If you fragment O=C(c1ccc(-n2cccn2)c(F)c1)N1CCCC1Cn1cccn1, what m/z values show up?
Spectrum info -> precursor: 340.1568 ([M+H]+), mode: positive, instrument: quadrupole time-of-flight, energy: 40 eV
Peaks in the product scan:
strong (>30%): 189.0466 272.1197
medium (5-30%): 161.0503
weak (<5%): 134.0409
CCS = 182.0
